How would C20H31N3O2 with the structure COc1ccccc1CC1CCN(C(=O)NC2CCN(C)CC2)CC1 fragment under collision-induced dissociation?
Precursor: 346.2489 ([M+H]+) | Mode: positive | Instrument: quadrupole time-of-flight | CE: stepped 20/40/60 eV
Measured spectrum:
91.0550 241 C7H7+
93.0706 29 C7H9+
96.0816 28 C6H10N+
98.0973 235 C6H12N+
121.0656 271 C8H9O+
141.1031 870 C7H13N2O+
147.0812 37 C10H11O+
206.1549 999 C13H20NO+
232.1338 27 C14H18NO2+
346.2493 566 C20H32N3O2+
Collision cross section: 194.2
